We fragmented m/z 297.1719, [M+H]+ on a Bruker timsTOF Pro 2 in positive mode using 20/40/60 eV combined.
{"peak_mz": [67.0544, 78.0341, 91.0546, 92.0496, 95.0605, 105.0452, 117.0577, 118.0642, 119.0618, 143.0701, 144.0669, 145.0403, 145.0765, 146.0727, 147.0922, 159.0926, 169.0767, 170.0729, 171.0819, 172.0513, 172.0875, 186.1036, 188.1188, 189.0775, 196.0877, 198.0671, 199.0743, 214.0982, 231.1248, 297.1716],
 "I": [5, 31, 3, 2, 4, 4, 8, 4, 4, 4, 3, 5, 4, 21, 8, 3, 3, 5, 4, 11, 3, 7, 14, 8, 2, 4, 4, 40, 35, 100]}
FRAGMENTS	231.1248 C12H15N4O+, 214.0982 C12H12N3O+, 78.0341 C5H4N+
FORMULA	C17H20N4O
RDBE	10
SMILES	CC(C)c1c(C(=O)NC2CC=CC2)cnn1-c1ccccn1
